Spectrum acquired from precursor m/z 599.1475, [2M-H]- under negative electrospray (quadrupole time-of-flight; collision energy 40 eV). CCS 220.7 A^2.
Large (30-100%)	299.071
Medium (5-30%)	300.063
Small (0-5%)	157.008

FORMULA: C12H16N2O5S
FRAGMENTS: 299.071 C12H15N2O5S-; 157.008 C5H5N2O2S-
SMILES: COc1cc(C(=O)NCC2(C(=O)O)CCOCC2)sn1
